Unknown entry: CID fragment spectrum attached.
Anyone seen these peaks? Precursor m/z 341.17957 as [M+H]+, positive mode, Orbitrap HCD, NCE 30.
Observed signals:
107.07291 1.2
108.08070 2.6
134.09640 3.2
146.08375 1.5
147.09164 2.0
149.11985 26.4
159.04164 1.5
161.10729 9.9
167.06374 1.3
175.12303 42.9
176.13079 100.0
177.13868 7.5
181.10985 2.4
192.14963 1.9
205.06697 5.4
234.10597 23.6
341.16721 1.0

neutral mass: 340.1722
fragments: 176.13079 C11H16N2+; 175.12303 C11H15N2+; 149.11985 C10H15N+
formula: C19H24N4S
rdbe: 10
smiles: CCN(CC)c1ccc(C=NNC(=S)Nc2cccc(C)c2)cc1
